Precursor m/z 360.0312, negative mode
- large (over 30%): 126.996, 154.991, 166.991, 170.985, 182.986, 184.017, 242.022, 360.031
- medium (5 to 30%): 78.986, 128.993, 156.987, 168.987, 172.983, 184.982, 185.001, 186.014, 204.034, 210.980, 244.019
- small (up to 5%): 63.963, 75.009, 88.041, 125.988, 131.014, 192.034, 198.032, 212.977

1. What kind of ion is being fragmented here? [M-H]-
2. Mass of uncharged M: 361.0387
3. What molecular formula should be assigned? C14H16ClNO6S
4. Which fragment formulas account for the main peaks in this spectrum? 242.022 C10H9ClNO4-; 210.980 C9H4ClO4-; 184.017 C8H7ClNO2-; 182.986 C8H4ClO3-; 170.985 C7H4ClO3-; 166.991 C8H4ClO2-; 154.991 C7H4ClO2-; 126.996 C6H4ClO-
5. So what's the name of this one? [(1,1-dioxo-1lambda6-thiolan-3-yl)(methyl)carbamoyl]methyl 4-chloro-2-hydroxybenzoate
6. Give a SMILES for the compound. CN(C(=O)COC(=O)c1ccc(Cl)cc1O)C1CCS(=O)(=O)C1
7. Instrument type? Bruker timsTOF Pro 2
8. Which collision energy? 20/40/60 eV combined
9. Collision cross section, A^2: 175.7
